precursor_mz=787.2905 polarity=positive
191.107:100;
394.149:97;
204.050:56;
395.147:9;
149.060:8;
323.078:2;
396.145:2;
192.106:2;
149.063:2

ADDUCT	[2M+H]+
FORMULA	C18H18F3N5O2
RDBE	11
SMILES	CC(C)C(Nc1ccc2nnc(C(F)(F)F)n2n1)c1ccc2c(c1)OCCO2
INSTRUMENT	Bruker timsTOF Pro 2
COLLISION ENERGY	60 eV
CCS	265.3
